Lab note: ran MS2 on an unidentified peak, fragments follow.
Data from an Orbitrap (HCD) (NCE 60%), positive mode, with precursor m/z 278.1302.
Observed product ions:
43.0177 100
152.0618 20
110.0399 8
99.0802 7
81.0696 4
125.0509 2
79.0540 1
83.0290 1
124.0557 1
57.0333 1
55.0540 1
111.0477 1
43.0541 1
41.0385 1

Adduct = [M+H]+
Neutral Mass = 277.1227
Formula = C14H16FN3O2
Rdbe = 8
Smiles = c12ccc(F)cc1[nH]nc2NC(=O)C1OC(C)CC1C
